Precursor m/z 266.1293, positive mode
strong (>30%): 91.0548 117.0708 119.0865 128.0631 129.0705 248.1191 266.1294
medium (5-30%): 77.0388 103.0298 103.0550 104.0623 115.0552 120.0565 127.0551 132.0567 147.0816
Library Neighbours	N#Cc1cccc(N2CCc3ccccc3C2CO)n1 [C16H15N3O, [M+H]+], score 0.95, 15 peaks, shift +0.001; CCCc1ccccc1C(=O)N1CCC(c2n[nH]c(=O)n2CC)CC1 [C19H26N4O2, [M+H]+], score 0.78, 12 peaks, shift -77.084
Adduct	[M+H]+
Neutral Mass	265.1215
Candidate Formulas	C16H15N3O (+1.9 ppm), C8H16F5N3O (+2.5 ppm), C14H20NO2P (-4.3 ppm), C8H19N5O3S (+4.4 ppm); 12 CHNOPSFCl formulas within 10 ppm
Formula	C16H15N3O
Fragments	248.1191 C16H14N3+; 129.0705 C10H9+; 128.0631 C10H8+
Neutral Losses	H2O (water) to 248.1191
Groups	alcohol; nitrile; benzene ring; pyridine
Smiles	N#Cc1ccc(N2CCc3ccccc3C2CO)nc1
Instrument	Bruker timsTOF Pro 2
Collision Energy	20/40/60 eV combined
Ccs	162.9
